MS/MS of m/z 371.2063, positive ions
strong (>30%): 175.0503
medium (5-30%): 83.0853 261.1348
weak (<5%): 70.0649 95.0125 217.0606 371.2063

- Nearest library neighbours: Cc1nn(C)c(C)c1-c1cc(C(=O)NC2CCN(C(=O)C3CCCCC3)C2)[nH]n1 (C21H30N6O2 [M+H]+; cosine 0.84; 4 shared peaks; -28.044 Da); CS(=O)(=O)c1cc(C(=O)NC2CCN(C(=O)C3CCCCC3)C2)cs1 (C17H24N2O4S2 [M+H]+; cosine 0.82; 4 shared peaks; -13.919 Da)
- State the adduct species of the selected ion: [M+H]+
- Best-fit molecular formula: C20H26N4O3
- Which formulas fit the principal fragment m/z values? 261.1348 C13H17N4O2+; 175.0503 C9H7N2O2+; 83.0853 C6H11+
- The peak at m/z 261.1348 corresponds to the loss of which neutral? C7H10O
- Resolved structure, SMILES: Cn1c(=O)[nH]c2ccc(C(=O)NC3CCN(C(=O)C4CCCCC4)C3)cc21
- Instrument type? Orbitrap ID-X
- Collision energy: NCE 30
